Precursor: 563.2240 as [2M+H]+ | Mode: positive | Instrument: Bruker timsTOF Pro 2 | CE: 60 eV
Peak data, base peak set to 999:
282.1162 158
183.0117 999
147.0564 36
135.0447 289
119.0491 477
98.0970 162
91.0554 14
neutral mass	281.1086
formula	C14H19NO3S
precursor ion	C28H39N2O6S2+
smiles	CC1CCCN(S(=O)(=O)c2ccc3c(c2)CCO3)C1
name	1-(2,3-dihydro-1-benzofuran-5-sulfonyl)-3-methylpiperidine
